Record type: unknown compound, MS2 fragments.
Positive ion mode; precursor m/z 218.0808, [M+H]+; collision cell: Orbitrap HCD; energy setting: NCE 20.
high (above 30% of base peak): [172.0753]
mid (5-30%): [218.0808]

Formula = C12H11NO3
Smiles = Cc1oc(-c2ccccc2)nc1CC(=O)O
